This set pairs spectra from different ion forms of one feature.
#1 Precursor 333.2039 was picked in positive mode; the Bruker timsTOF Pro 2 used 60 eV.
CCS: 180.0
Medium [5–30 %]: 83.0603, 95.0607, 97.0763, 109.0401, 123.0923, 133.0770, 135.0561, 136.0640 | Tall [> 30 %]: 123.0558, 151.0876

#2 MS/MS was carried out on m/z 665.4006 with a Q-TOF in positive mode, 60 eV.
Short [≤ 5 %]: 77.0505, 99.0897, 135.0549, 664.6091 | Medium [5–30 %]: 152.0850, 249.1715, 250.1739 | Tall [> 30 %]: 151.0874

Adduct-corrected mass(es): 332.1966 from 333.2039 as [M+H]+; 332.1967 from 665.4006 as [2M+H]+.
Q: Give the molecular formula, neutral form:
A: C16H24N6O2
Q: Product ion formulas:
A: from the [2M+H]+ precursor, 249.1715 C13H21N4O+; 151.0874 C8H11N2O+
Q: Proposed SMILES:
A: Cc1noc(C2CN(C(=O)c3c(C)n[nH]c3C(C)C)CCN2C)n1
